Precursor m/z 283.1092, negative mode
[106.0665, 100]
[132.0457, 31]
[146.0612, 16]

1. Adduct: [M-H]-
2. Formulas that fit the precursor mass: C16H16N2O3 (+1.4 ppm), C8H20N4O5S (+3.6 ppm), C7H21N6O2PS (-6.9 ppm); 33 CHNOPSFCl formulas within 10 ppm
3. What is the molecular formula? C16H16N2O3
4. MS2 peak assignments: 146.0612 C9H8NO-, 132.0457 C8H6NO-, 106.0665 C7H8N-
5. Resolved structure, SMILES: Cc1ccc(CC(=O)Nc2ccc(C(=O)O)c(C)c2)cn1
6. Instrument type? Bruker timsTOF Pro 2
7. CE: 40 eV
8. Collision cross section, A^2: 171.8
